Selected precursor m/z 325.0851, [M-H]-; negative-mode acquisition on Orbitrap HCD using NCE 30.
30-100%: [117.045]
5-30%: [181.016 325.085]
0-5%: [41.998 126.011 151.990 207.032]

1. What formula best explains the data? C17H15ClN4O
2. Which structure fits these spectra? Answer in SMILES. O=C(Nc1cccc(Cl)c1)N1CC(n2cnc3ccccc32)C1
